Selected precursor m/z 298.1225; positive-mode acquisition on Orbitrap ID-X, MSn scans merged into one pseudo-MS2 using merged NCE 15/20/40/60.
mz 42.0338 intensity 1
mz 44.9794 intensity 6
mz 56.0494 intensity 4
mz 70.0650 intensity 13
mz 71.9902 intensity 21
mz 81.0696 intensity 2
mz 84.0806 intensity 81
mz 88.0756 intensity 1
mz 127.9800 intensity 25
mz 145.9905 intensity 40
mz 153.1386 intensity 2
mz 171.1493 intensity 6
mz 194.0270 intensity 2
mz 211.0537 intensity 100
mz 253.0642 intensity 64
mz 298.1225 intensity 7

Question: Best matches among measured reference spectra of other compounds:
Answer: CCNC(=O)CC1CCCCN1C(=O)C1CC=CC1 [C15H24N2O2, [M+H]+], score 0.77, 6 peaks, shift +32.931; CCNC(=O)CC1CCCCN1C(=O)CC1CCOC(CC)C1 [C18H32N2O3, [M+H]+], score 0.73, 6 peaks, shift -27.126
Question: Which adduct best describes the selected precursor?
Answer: [M+H]+
Question: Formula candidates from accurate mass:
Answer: C13H19N3O3S (+1.7 ppm), C11H24NO4PS (-3.8 ppm), C18H16FNO2 (-4.3 ppm); 18 CHNOPSFCl formulas within 5 ppm
Question: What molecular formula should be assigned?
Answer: C13H19N3O3S
Question: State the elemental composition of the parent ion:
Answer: C13H20N3O3S+
Question: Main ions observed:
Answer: 253.0642 C11H13N2O3S+, 211.0537 C9H11N2O2S+, 84.0806 C5H10N+
Question: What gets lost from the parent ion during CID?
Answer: C2H7N (dimethylamine or ethylamine) to 253.0642
Question: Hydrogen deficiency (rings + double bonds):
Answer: 6
Question: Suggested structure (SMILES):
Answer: CCNC(=O)CC1CCCCN1C(=O)c1csc(=O)[nH]1
